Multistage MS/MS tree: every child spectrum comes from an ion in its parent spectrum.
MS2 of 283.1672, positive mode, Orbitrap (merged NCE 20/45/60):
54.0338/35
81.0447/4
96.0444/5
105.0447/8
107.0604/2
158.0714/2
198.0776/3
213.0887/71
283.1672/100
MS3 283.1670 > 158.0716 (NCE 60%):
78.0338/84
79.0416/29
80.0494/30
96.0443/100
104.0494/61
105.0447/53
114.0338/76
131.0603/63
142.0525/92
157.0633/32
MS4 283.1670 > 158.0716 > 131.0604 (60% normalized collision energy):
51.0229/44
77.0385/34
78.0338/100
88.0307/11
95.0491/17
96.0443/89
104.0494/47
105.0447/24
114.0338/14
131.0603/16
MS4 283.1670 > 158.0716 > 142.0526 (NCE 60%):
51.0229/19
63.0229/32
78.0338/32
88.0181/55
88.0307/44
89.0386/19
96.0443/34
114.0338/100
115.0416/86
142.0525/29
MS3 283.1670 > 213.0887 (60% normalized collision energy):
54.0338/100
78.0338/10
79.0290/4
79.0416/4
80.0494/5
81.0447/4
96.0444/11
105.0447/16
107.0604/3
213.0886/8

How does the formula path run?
C15H19N6+ -(C5H10)-> C10H9N6+
- Name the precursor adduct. [M+H]+
- Chemical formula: C15H18N6
- Inferred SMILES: CCC(CC)Nc1ccc2nnc(-c3ccccn3)n2n1
